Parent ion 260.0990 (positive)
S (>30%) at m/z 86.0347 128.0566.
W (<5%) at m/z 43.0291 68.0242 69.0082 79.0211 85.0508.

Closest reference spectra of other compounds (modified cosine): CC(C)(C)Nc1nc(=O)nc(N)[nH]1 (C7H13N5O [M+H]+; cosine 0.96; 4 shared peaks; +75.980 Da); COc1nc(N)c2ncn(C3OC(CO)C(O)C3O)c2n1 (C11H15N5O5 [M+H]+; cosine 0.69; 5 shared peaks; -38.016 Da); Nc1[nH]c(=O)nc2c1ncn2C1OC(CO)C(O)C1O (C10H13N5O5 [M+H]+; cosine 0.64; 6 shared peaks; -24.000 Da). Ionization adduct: [M+H]+. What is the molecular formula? C8H13N5O5. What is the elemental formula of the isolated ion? C8H14N5O5+. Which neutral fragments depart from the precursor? C5H8O4 (an anhydropentose) to 128.0566. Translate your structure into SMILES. Nc1nc(N)n(C2OC(CO)C(O)C2O)c(=O)n1. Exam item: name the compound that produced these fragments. 6-Amino-5-azacytidine. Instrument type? Orbitrap ID-X. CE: stepped or merged NCE 15/20/60.
